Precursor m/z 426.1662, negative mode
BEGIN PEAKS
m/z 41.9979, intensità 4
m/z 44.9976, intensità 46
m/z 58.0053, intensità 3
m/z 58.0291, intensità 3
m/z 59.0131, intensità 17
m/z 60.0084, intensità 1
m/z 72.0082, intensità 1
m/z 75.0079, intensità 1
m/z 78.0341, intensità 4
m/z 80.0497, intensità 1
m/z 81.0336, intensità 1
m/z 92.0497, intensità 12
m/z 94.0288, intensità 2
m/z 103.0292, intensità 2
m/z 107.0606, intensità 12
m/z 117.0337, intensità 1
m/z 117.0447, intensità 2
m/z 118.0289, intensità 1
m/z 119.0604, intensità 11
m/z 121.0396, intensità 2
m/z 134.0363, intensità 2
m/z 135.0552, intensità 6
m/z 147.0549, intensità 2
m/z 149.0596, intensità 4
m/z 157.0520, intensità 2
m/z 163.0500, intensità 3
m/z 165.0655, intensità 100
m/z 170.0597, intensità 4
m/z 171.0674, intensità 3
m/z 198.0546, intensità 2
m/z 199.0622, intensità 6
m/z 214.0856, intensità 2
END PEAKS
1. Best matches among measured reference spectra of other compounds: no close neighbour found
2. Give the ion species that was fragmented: [M+HCOO]-
3. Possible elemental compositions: C11H21F2N9O4 (-1.2 ppm), C13H28Cl2F3N5 (+1.6 ppm), C14H25F6N3S (+1.7 ppm), C21H23N3O4 (-2.3 ppm), C14H28N3O7P (+4.0 ppm); 38 CHNOPSFCl formulas within 5 ppm
4. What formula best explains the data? C21H23N3O4
5. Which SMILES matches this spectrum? COc1ccc(C2C(C(=O)NCc3ccncc3)OCC(=O)N2C2CC2)cc1
6. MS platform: Orbitrap ID-X
7. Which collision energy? NCE 60
